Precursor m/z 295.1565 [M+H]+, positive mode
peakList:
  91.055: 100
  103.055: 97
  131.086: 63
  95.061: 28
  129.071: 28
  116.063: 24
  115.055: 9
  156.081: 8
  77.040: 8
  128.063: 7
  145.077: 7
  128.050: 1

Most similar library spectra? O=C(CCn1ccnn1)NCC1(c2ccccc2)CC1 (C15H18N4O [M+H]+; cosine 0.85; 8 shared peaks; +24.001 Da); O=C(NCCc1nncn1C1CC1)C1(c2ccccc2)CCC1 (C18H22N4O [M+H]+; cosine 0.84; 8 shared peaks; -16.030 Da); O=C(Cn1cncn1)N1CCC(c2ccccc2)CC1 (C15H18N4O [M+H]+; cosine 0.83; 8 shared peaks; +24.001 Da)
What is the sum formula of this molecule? C17H18N4O
Which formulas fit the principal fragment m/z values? 131.086 C10H11+; 103.055 C8H7+; 91.055 C7H7+
Name: 5-[(3-methyl-1H-pyrazol-1-yl)methyl]-3-(1-phenylcyclobutyl)-1,2,4-oxadiazole
Output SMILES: Cc1ccn(Cc2nc(C3(c4ccccc4)CCC3)no2)n1
Which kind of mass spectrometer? Bruker timsTOF Pro 2
Collision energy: 40 eV
